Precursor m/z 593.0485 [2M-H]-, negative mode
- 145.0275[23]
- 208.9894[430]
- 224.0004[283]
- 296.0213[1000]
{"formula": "C10H10F3NO4S", "instrument": "Bruker timsTOF Pro 2", "collision_energy": "40 eV", "ccs": "213.3"}
